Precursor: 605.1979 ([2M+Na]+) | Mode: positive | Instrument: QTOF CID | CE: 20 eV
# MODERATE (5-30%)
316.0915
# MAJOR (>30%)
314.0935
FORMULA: C14H17N3O2S
PRECURSOR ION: C28H34N6NaO4S2+
FRAGMENTS: 314.0935 C14H17N3NaO2S+
